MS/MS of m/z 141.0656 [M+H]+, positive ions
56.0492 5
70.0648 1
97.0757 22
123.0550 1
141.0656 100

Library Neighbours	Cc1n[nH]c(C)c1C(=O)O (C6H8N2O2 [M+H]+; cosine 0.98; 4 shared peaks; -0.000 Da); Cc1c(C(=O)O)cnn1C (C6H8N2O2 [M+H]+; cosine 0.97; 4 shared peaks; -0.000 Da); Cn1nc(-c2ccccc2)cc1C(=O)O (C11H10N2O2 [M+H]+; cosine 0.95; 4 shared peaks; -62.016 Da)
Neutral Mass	140.0586
Candidate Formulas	C6H8N2O2 (-1.8 ppm)
Formula	C6H8N2O2
Fragments	97.0757 C5H9N2+
Rdbe	4
Groups	carboxylic acid; pyrazole
Smiles	Cc1cc(C(=O)O)n(C)n1
Name	1,3-Dimethyl-1H-pyrazole-5-carboxylic acid
Instrument	Orbitrap ID-X
Collision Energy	NCE 15
